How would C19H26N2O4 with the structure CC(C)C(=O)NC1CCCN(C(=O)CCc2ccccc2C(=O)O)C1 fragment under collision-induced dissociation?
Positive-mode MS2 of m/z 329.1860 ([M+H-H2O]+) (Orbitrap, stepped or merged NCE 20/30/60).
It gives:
43.0541 4
56.0492 4
84.0804 46
91.0539 5
103.0538 6
131.0488 3
154.1225 100
171.1494 3
329.1870 9
